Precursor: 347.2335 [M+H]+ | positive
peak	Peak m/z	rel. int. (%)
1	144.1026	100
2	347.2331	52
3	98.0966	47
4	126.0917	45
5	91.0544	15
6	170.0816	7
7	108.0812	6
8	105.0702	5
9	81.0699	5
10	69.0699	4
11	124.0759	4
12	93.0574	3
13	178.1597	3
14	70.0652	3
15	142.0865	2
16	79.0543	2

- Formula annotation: C20H30N2O3
- Annotated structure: CC(C)C(CNC(=O)N1CCC(C(=O)O)C(C)C1)Cc1ccccc1
- MS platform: Bruker timsTOF Pro 2
- Energy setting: 20/40/60 eV combined
- Collision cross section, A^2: 184.2
